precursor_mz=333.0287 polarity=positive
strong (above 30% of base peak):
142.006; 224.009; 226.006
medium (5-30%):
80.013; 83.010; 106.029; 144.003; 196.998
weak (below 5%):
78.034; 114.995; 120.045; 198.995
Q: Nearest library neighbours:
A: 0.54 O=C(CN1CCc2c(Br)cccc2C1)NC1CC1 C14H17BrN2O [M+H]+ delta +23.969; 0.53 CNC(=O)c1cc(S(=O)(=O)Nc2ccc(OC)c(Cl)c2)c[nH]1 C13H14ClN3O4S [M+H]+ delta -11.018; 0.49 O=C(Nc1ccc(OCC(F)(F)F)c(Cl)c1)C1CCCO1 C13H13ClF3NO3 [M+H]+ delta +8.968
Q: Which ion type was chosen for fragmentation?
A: [M+H]+
Q: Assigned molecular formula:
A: C10H12ClF3N2O3S
Q: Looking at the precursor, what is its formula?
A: C10H13ClF3N2O3S+
Q: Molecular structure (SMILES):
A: CN(C)S(=O)(=O)Nc1ccc(OCC(F)(F)F)c(Cl)c1
Q: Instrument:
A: Bruker timsTOF Pro 2
Q: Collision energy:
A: 40 eV
Q: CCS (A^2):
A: 169.4
